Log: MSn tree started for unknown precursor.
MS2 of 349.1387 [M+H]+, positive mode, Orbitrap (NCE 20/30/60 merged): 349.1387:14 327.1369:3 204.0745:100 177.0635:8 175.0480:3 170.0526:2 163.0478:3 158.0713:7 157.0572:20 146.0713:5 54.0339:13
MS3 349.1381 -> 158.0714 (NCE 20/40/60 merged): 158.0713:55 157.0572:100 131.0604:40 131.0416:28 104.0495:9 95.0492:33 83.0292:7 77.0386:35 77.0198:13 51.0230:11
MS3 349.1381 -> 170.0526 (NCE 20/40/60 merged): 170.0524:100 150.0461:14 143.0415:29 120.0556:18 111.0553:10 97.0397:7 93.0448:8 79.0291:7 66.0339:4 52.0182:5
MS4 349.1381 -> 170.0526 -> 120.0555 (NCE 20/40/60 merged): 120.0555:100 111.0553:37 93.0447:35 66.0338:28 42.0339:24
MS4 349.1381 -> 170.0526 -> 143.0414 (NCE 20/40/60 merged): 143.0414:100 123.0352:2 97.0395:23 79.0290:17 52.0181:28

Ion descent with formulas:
C16H16F3N6+ -(C7H8F3N3)-> C9H8N3+
C16H16F3N6+ -(C9H10FN3)-> C7H6F2N3+ -(CF2)-> C6H6N3+
C16H16F3N6+ -(C9H10FN3)-> C7H6F2N3+ -(CHN)-> C6H5F2N2+
Elemental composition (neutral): C16H15F3N6
Proposed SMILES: FC(F)(F)c1cc2n(n1)CCN(Cc1nncn1-c1ccccc1)C2
